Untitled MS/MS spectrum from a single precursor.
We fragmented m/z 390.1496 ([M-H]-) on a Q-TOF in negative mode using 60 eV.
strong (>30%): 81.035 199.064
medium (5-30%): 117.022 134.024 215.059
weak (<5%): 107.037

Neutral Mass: 391.1566
Precursor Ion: C19H24N3O4S-
Fragments: 199.064 C12H9NO2-, 117.022 C7H3NO-, 81.035 C5H5O-
Formula: C19H25N3O4S
Rdbe: 9
Groups: amide; tertiary amine; sulfonamide; benzene ring; piperidine; furan
Smiles: Cc1ccc(C(=O)Nc2ccc(S(=O)(=O)N(C)C3CCN(C)CC3)cc2)o1
